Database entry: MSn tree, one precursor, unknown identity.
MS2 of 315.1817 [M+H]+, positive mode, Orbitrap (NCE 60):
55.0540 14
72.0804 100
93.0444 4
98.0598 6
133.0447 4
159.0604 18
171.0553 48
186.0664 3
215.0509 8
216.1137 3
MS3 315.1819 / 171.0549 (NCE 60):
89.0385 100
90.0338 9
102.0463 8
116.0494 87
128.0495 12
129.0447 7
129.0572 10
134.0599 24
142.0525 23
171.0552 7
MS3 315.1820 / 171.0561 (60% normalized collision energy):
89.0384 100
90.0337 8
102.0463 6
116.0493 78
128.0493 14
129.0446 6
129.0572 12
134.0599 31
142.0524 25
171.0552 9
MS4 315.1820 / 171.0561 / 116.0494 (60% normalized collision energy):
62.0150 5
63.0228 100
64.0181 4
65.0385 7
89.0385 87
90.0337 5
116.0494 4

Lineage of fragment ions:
C17H23N4O2+, minus C7H16N2O gives C10H7N2O+, minus C2HNO gives C8H6N+
- State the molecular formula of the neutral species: C17H22N4O2
- Resolved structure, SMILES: CN(C)C(=O)Cn1ccc2cc(NC(=O)N3CCCC3)ccc21
